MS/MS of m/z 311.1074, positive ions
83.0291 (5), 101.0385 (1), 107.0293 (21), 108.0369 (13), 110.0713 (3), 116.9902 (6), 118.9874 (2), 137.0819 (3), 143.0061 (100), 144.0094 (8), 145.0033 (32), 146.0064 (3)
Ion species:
[M+H]+
Possible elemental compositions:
C7H15F5N6S (+0.7 ppm), C14H16ClFN4O (+1.5 ppm), C14H19ClN4S (-5.7 ppm), C15H11FN6O (+7.4 ppm); 54 CHNOPSFCl formulas within 10 ppm
What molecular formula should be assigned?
C14H16ClFN4O
Interpreted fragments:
143.0061 C7H5ClF+, 137.0819 C6H9N4+, 108.0369 C7H5F+, 107.0293 C7H4F+
Deduced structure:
Cc1n[nH]c(C2CN(Cc3cc(F)ccc3Cl)CCO2)n1
MS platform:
Bruker timsTOF Pro 2
Which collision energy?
60 eV
CCS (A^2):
164.1
